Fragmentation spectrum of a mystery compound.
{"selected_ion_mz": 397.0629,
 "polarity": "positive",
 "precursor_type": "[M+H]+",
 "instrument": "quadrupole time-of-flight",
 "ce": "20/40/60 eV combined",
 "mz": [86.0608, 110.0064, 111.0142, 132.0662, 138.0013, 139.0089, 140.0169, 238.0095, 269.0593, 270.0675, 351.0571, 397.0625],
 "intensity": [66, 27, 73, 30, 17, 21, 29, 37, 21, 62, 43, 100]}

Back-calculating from [M+H]+, 397.0629 - 1.0073 yields a neutral mass of 396.0556 Da.
Elemental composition C17H17ClN2O5S (+2.4 ppm, RDBE 10), picked from 228 formulas within 10 ppm.
With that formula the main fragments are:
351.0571 C16H16ClN2O3S+, loss of formic acid (or H2O + CO) (CH2O2)
238.0095 C11H9ClNOS+, loss of C6H9NO4
132.0662 C5H10NO3+, loss of C12H8ClNO2S
111.0142 C5H5NS+, loss of C12H13ClNO5
86.0608 C4H8NO+, loss of C13H10ClNO4S
Assigned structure O=C(O)C1COCCN1C(=O)Cc1csc(COc2ccc(Cl)cc2)n1; molecular formula C17H17ClN2O5S.
